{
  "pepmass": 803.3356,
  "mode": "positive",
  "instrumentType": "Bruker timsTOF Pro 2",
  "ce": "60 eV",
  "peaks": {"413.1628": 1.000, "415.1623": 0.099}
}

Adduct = [2M+Na]+
Formula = C19H26N4O3S
Precursor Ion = C38H52N8NaO6S2+
